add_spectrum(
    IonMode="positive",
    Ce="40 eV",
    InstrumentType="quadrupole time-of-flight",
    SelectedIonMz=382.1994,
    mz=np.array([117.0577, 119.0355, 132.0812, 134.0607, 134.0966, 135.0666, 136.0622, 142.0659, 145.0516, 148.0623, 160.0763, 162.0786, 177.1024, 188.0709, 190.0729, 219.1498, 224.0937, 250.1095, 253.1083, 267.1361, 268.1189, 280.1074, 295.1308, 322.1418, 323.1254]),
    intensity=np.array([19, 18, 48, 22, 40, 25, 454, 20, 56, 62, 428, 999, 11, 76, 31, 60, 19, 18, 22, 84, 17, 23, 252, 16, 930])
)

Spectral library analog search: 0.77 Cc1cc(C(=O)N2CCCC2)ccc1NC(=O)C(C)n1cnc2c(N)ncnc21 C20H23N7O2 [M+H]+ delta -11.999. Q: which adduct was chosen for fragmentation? [M+H]+. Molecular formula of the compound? C19H23N7O2. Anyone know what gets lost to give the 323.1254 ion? C3H9N. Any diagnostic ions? 136.0622 = protonated adenine. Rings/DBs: 12. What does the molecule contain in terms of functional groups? amide, benzene ring, imidazole, pyrimidine. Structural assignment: Cc1ccc(NC(=O)C(C)n2cnc3c(N)ncnc32)cc1C(=O)NC(C)C. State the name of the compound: 5-[2-(6-amino-9H-purin-9-yl)propanamido]-2-methyl-N-(propan-2-yl)benzamide.
